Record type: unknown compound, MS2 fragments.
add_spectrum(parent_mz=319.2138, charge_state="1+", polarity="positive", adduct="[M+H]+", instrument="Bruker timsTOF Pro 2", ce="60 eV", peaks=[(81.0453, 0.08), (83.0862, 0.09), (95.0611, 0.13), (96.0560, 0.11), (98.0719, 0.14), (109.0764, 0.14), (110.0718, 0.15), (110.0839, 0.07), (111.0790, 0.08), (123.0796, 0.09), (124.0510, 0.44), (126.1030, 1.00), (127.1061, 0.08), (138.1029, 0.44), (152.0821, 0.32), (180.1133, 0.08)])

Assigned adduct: [M+H]+. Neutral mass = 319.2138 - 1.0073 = 318.2065 Da.
Taking C17H26N4O2 from the 14 candidates at 10 ppm (+3.0 ppm error, RDBE 7).
Can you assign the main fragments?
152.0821 C7H10N3O+, loss of C10H17NO
138.1029 C7H12N3+, loss of C10H15NO2
126.1030 C6H12N3+, loss of C11H15NO2
124.0510 C5H6N3O+, loss of C12H21NO
110.0718 C5H8N3+, loss of C12H19NO2
109.0764 C6H9N2+, loss of C11H18N2O2
98.0719 C4H8N3+, loss of C13H19NO2
96.0560 C4H6N3+, loss of C13H21NO2
95.0611 C5H7N2+, loss of C12H20N2O2
Bond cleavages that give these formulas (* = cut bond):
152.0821 *C(=O)Nc1cc(CC)nn1C
126.1030 *Nc1cc(CC)nn1C
124.0510 *C(=O)Nc1cc(*)nn1C
109.0764 *c1cc(CC)nn1C
The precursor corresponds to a C17H26N4O2 species with structure CCc1cc(NC(=O)C2CN(C(=O)C3CCCCC3)C2)n(C)n1.
